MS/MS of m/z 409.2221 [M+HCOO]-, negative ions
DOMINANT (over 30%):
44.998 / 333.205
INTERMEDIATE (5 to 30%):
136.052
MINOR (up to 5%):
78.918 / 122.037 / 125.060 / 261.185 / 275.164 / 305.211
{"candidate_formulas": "C15H33N4O4P (-0.1 ppm), C21H32O5 (-3.0 ppm), C25H32S (+3.9 ppm); 12 CHNOPSFCl formulas within 5 ppm", "formula": "C21H32O5", "fragments": "333.205 C20H29O4-, 261.185 C17H25O2-, 136.052 C8H8O2-, 125.060 C7H9O2-, 122.037 C7H6O2-", "smiles": "CC12CCC(O)CC1CCC1C2C(=O)CC2(C)C1CCC2(O)C(=O)CO", "name": "Tetrahydrocortisone", "instrument": "Orbitrap ID-X", "collision_energy": "60% (normalized)"}
